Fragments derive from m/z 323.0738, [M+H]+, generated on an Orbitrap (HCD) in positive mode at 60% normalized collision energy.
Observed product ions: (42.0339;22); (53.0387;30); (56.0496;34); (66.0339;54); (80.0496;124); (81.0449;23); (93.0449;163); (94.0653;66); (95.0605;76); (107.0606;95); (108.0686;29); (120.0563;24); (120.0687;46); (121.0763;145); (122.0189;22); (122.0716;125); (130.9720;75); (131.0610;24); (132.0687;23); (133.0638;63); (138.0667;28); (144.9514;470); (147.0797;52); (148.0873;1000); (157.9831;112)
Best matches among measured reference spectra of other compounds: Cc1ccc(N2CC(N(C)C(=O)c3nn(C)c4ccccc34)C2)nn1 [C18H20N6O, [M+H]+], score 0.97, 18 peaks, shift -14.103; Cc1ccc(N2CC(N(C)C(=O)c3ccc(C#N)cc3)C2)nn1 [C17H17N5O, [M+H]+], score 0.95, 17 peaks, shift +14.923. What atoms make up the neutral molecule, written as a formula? C14H15ClN4OS. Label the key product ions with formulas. 148.0873 C8H10N3+; 144.9514 C5H2ClOS+; 122.0716 C6H8N3+; 121.0763 C7H9N2+; 93.0449 C5H5N2+. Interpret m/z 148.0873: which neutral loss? C6H6ClNOS. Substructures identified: amide; thiophene; aryl chloride. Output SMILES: Cc1ccc(N2CC(N(C)C(=O)c3ccc(Cl)s3)C2)nn1.
